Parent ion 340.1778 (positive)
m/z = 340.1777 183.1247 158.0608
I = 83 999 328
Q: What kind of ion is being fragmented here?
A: [M+H]+
Q: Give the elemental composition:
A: C18H21N5O2
Q: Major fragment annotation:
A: 183.1247 C8H15N4O+, 158.0608 C10H8NO+
Q: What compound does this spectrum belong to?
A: 3-[2-(4-ethyl-4H-1,2,4-triazol-3-yl)morpholine-4-carbonyl]-2-methyl-1H-indole
Q: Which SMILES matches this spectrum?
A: c1(C(=O)N2CCOC(c3nncn3CC)C2)c(C)[nH]c2ccccc12
Q: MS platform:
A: Bruker timsTOF Pro 2
Q: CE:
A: 20 eV
Q: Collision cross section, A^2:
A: 178.0
